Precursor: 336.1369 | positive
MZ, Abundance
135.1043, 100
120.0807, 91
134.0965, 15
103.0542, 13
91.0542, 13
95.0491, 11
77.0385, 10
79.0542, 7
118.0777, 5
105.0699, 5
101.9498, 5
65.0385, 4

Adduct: [M+H]+
Formula: C16H21N3O3S
Fragments: 135.1043 C9H13N+, 134.0965 C9H12N+, 120.0807 C8H10N+, 118.0777 C9H10+, 105.0699 C8H9+, 103.0542 C8H7+, 91.0542 C7H7+, 77.0385 C6H5+
Rdbe: 8
Smiles: CNC(=O)c1cc(S(=O)(=O)N(C)c2cccc(C)c2C)cn1C
Instrument: Orbitrap ID-X, MSn scans merged into one pseudo-MS2
Collision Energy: stepped or merged NCE 15/20/40/60
